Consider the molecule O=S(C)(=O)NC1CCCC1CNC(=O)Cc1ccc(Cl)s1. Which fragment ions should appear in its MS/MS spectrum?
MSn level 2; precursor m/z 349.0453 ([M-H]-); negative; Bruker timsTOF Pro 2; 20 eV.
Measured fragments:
93.997 ... 3, 140.018 ... 32, 156.952 ... 3, 172.044 ... 8, 191.086 ... 21, 217.065 ... 7, 218.065 ... 3, 233.076 ... 2, 279.082 ... 2, 313.069 ... 100, 349.046 ... 46
CCS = 179.1
